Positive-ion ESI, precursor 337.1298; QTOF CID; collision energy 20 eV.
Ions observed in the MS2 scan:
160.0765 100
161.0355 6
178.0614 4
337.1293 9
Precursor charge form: [M+H]+. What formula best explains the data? C18H16N4O3. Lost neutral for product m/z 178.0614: C10H9NO. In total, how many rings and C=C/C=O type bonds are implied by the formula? 13. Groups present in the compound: amide, lactam, benzene ring, imidazole. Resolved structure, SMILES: O=C(NC1CC(=O)N(c2ccccc2)C1)c1ccc2[nH]c(=O)[nH]c2c1.
